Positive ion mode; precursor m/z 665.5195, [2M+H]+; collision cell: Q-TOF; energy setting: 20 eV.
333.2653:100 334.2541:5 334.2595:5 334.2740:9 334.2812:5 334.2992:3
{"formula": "C19H32N4O"}
